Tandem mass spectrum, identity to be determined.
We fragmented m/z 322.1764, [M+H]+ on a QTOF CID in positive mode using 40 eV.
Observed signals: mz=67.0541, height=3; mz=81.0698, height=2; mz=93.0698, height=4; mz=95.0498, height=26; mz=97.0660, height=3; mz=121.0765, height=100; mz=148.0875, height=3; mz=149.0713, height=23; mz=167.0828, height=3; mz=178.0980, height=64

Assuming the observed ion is [M+H]+, M is 322.1764 - 1.0073 = 321.1691 Da.
formula_candidates=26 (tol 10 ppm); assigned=C16H23N3O4; error=+0.8 ppm; rdbe=7
Main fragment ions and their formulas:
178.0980 C9H12N3O+, loss of C7H12O3
149.0713 C8H9N2O+, loss of C8H15NO3
121.0765 C7H9N2+, loss of C9H15NO4
95.0498 C6H7O+, loss of C10H17N3O3
93.0698 C7H9+, loss of C9H15N3O4
Verdict: CN(C)c1ccnc(C(=O)NCC(C(=O)O)C2CCOCC2)c1 (formula C16H23N3O4).
